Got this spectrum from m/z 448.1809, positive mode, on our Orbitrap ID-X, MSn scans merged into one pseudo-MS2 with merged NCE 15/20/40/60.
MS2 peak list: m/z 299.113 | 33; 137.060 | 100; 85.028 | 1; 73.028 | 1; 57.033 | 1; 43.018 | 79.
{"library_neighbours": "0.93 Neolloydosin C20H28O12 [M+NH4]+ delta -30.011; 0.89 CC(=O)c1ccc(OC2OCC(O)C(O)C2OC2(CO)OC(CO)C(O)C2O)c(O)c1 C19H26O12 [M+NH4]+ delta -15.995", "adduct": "[M+NH4]+", "neutral_mass": "430.1475", "candidate_formulas": "C19H26O11 (-1.0 ppm), C16H23F5N4O2S (+2.1 ppm), C20H22N4O7 (-4.1 ppm), C13H27F4N2O7P (-4.9 ppm); 104 CHNOPSFCl formulas within 5 ppm", "formula": "C19H26O11", "class": "Carbohydrates and carbohydrate conjugates", "groups": "ketone; alcohol; glycoside; benzene ring", "smiles": "CC(=O)c1ccc(OC2OC(COC3OCC(O)C(O)C3O)C(O)C(O)C2O)cc1", "name": "Bungeiside C", "main_family": "Asteraceae"}
